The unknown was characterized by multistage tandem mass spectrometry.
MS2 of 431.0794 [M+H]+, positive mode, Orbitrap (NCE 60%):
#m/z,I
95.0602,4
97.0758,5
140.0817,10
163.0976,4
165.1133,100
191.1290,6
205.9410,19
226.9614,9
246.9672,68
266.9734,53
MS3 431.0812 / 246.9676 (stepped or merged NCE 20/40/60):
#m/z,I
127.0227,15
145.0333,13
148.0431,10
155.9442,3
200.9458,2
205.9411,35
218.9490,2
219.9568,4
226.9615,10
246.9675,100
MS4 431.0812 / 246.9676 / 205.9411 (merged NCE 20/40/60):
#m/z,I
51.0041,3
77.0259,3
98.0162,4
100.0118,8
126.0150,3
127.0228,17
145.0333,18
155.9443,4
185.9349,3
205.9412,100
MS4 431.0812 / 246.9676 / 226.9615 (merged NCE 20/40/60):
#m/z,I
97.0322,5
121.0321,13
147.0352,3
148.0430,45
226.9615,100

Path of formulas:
C16H19BrF3N6+, minus C8H13FN4 gives C8H6BrF2N2+, minus C2H3N gives C6H3BrF2N+
C16H19BrF3N6+, minus C8H13FN4 gives C8H6BrF2N2+, minus FH gives C8H5BrFN2+
{"formula": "C16H18BrF3N6", "smiles": "C1CN(c2ncc(Br)cc2C(F)(F)F)CCN1c1nccc(N(C)C)n1"}
